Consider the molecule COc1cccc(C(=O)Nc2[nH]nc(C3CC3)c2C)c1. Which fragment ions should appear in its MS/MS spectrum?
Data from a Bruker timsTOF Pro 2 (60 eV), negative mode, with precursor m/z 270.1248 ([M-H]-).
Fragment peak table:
# intense [over 30%]
92.0269 162.0675 [C8H8N3O-]
# moderate [5 to 30%]
118.0291 [C7H4NO-] 93.0345 [C6H5O-] 144.0459 161.0355 161.0606 187.0533 160.0267
# faint [up to 5%]
132.0581 211.0886 136.0380 [C7H6NO2-] 146.0266 78.0354 [C5H4N-]
